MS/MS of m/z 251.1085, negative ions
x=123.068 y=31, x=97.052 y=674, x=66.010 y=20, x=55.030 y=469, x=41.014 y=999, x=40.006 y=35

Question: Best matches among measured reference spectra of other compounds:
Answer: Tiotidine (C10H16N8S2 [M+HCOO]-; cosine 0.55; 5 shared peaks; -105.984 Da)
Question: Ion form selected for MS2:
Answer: [M-H]-
Question: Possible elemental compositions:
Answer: C10H16N6S (+0.2 ppm), C14H17FO3 (-1.6 ppm), C8H18FN4O2P (+2.5 ppm), C7H17FN6OS (-4.3 ppm); 9 CHNOPSFCl formulas within 5 ppm
Question: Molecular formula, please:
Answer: C10H16N6S
Question: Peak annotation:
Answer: 123.068 C5H7N4-, 97.052 C3H5N4-, 55.030 C2H3N2-, 41.014 CHN2-, 40.006 CN2-
Question: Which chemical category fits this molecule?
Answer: Organoheterocyclic compounds > Azoles > Imidazoles
Question: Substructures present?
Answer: nitrile, guanidine, thioether, imidazole
Question: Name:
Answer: cimetidine
Question: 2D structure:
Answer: CN=C(NC#N)NCCSCc1nc[nH]c1C
Question: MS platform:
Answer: Orbitrap ID-X
Question: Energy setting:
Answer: 60% (normalized)
